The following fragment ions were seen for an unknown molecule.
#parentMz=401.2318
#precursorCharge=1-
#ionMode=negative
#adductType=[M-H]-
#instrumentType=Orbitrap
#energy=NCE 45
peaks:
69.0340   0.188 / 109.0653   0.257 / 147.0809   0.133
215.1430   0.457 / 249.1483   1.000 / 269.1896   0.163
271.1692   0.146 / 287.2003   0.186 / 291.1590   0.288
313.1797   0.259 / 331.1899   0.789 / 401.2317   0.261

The [M-H]- assignment implies a neutral mass of 401.2318 + 1.0073 = 402.2391 Da.
32 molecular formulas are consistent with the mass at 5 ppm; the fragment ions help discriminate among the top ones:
C17H31FN6O4 0.0 ppm, 100%
C18H35N4O4P -1.3 ppm, 96%
C11H32FN10O3P +2.6 ppm, 97%
C20H30N6O3 +2.8 ppm, 93%
C24H34O5 -3.8 ppm, 100%
Fragment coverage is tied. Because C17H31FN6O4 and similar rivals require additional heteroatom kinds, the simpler C24H34O5 is chosen (-3.8 ppm; RDBE 8).
Breaking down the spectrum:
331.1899 C20H27O4-, loss of C4H6O
313.1797 C20H25O3-, loss of C4H8O2
291.1590 C17H23O4-, loss of C7H10O
249.1483 C15H21O3-, loss of C9H12O2
215.1430 C15H19O-, loss of C9H14O4
Give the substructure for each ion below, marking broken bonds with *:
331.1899 *C1CC(=O)C2C(CC(=O)C3(C)C(C(C)CCC(=O)O)CCC23)C1(*)C
291.1590 *CC(=O)C1C(*)CC(=O)C2(C)C(C(C)CCC(=O)O)CCC12
249.1483 *C1CC(=O)C2(C)C(C(C)CCC(=O)O)CCC2C1*
Chemotaxonomic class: Steroids and steroid derivatives / Bile acids, alcohols and derivatives
Conclusion: dehydrocholic acid, C24H34O5, CC(CCC(=O)O)C1CCC2C3C(=O)CC4CC(=O)CCC4(C)C3CC(=O)C12C.
